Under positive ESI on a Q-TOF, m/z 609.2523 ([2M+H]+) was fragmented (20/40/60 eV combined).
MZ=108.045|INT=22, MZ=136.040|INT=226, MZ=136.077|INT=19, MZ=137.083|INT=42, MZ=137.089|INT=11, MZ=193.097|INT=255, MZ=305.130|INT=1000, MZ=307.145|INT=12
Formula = C16H17FN2O3
Fragments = 305.130 C16H18FN2O3+, 193.097 C10H13N2O2+, 136.040 C7H6NO2+
Smiles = CC(CNC(=O)c1ccn(C)c(=O)c1)Oc1ccccc1F
